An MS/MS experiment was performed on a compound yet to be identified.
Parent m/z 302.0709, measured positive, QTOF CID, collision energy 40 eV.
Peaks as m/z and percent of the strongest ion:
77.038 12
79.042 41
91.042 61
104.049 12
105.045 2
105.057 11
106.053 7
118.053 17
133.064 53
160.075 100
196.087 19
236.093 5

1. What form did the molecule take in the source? [M+H]+
2. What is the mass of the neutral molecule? 301.0633
3. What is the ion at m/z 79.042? C5H5N+
4. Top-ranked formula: C13H11N5O2S
5. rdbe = 11
6. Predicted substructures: aniline nitrogen, sulfonamide, benzene ring, pyridine
7. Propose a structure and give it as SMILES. c1ncccc1S(=O)(=O)Nc1ncn(-c2ccccc2)n1
8. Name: N-(1-phenyl-1H-1,2,4-triazol-3-yl)pyridine-3-sulfonamide
